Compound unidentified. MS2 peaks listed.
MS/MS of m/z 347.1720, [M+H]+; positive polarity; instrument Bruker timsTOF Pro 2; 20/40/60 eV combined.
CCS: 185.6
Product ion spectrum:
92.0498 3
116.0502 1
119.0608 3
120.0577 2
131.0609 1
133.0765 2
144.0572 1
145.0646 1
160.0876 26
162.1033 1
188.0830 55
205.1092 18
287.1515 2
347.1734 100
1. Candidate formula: C17H22N4O4
2. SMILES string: Cc1nc2c(cc1C(=O)NC1(CC(=O)O)CCOCC1)c(C)nn2C
